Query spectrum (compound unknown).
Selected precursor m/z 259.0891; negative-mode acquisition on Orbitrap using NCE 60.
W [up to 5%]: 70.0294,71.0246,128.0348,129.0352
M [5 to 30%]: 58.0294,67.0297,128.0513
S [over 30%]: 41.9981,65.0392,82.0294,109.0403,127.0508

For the [M-H]- case the neutral comes to 259.0891 + 1.0073 = 260.0964 Da.
Mass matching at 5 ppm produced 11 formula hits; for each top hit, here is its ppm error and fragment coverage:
C14H13FN2O2 +1.0 ppm, 99%
C11H14F2N2O3 -3.4 ppm, 100%
C9H14ClFN6 +4.3 ppm, 35%
While C11H14F2N2O3 and C14H13FN2O2 explain an equal share of the peaks, the assignment goes to C11H14F2N2O3 (-3.4 ppm, RDBE 5).
How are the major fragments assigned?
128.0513 C6H7FNO-, loss of C5H6FNO2
127.0508 C5H7N2O2-, loss of C6H6F2O
109.0403 C5H5N2O-, loss of C6H8F2O2
82.0294 C4H4NO-, loss of C7H9F2NO2
70.0294 C3H4NO-, loss of C8H9F2NO2
67.0297 C3H3N2-, loss of C8H10F2O3
65.0392 C5H5-, loss of C6H8F2N2O3
58.0294 C2H4NO-, loss of C9H9F2NO2
41.9981 CNO-, loss of C10H13F2NO2; cyanate
Proposed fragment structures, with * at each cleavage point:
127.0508 *NC1CCC(=O)NC1=O
70.0294 *CCC(=O)N*
58.0294 *CC(=O)N*
Result: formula C11H14F2N2O3, SMILES C1C(C(=O)NC2CCC(=O)NC2=O)CCC1(F)F
